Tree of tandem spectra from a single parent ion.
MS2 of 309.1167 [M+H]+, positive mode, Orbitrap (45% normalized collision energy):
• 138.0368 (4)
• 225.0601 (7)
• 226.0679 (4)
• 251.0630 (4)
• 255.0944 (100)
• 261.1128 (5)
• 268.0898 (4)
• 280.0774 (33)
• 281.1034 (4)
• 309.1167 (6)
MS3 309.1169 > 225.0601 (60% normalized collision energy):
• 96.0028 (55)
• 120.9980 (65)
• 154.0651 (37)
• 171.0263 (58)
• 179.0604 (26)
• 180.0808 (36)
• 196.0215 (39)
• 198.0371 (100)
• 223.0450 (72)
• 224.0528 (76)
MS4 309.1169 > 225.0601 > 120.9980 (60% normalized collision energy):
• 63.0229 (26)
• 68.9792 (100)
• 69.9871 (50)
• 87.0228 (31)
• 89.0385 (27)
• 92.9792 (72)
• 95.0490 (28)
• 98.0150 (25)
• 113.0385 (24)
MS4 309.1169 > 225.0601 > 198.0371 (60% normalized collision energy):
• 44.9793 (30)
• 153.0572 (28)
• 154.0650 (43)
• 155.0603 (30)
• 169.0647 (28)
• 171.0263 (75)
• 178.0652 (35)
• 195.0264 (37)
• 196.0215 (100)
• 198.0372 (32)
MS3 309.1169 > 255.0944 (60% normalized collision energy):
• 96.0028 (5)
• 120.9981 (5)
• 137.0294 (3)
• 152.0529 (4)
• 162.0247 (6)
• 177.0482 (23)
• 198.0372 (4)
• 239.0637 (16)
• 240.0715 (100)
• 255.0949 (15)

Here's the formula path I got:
C17H17N4S+ -(C3H6N3)-> C14H11NS+ -(C2H3)-> C12H8NS+
C17H17N4S+ -(C2H2N2)-> C15H15N2S+
{"formula": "C17H16N4S", "smiles": "CCc1cc2c(s1)-n1c(C)nnc1CN=C2c1ccccc1", "name": "Deschloroetizolam"}
